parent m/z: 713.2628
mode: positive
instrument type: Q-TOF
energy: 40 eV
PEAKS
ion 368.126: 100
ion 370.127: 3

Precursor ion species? [2M+Na]+
Which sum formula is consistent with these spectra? C22H19NO3
Formula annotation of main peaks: 368.126 C22H19NNaO3+
